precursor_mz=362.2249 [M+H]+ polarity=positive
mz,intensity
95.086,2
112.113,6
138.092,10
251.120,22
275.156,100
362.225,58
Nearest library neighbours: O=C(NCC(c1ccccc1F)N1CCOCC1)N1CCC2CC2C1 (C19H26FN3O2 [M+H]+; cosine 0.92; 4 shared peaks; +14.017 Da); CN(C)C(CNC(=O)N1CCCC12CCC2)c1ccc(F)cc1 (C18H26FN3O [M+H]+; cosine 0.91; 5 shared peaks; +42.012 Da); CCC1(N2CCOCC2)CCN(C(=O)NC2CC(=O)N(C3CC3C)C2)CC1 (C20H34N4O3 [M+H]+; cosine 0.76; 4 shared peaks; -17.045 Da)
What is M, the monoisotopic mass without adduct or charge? 361.2166
Possible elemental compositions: C17H29F2N3O3 (-0.2 ppm), C15H31F4N3S (+0.4 ppm), C21H32NO2P (+1.5 ppm), C20H28FN3O2 (+3.0 ppm), C15H28F5N3O (+6.6 ppm); 28 CHNOPSFCl formulas within 10 ppm
Write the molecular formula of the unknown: C20H28FN3O2
Can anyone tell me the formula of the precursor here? C20H29FN3O2+
Determine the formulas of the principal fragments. 275.156 C16H20FN2O+, 251.120 C13H16FN2O2+, 112.113 C7H14N+
List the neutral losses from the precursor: C4H9NO (morpholine) to 275.156
Which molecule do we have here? 3-cyclopropyl-N-[2-(2-fluorophenyl)-2-(morpholin-4-yl)ethyl]pyrrolidine-1-carboxamide
Structure, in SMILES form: C(=O)(NCC(c1ccccc1F)N1CCOCC1)N1CCC(C2CC2)C1
MS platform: Bruker timsTOF Pro 2
Which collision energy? 20 eV
Collision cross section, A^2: 190.3
